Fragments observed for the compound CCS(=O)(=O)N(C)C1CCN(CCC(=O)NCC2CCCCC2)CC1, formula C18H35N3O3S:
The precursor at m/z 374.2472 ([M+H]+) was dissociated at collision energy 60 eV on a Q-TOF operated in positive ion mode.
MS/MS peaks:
70.065	6
82.065	4
83.073	11
84.081	14
94.065	2
96.081	10
98.061	2
98.097	5
111.092	3
125.108	100
136.044	3
176.075	7
219.117	4
